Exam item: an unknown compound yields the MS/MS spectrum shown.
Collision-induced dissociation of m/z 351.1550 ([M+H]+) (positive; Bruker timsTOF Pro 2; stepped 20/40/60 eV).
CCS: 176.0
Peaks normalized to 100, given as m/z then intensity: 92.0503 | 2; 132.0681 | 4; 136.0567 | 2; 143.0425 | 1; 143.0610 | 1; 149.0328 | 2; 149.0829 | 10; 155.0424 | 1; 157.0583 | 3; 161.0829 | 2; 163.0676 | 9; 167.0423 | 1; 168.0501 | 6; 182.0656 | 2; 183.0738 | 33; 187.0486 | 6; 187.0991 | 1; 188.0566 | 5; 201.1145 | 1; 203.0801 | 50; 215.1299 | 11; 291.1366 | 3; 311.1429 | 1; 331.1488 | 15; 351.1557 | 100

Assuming [M+H]+, what neutral mass results? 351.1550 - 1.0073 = 350.1477 Da.
Within 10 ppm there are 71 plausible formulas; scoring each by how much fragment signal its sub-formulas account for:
C13H18F4N6O -0.3 ppm, 78%
C15H22ClF3N4 -2.2 ppm, 70%
C11H23N6O5P +2.8 ppm, 60%
C16H17F3N6 +3.0 ppm, 94%
C16H25F2O4P +5.3 ppm, 68%
C16H17F3N6 accounts for the largest share of fragment intensity and is selected (+3.0 ppm, RDBE 10).
Top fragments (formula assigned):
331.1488 C16H17F2N6+, loss of hydrogen fluoride (FH)
215.1299 C12H15N4+, loss of C4H3F3N2
203.0801 C9H10F3N2+, loss of C7H8N4
188.0566 C8H7F3N2+, loss of C8H11N4
187.0486 C8H6F3N2+, loss of C8H12N4
183.0738 C9H9F2N2+, loss of C7H9FN4
163.0676 C9H8FN2+, loss of C7H10F2N4
149.0829 C7H9N4+, loss of C9H9F3N2
The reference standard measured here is 5,6-dimethyl-3-{3-[5-(trifluoromethyl)-1H-imidazol-2-yl]piperidin-1-yl}pyridazine-4-carbonitrile, C16H17F3N6, Cc1nnc(N2CCCC(c3ncc(C(F)(F)F)[nH]3)C2)c(C#N)c1C.
Stereochemistry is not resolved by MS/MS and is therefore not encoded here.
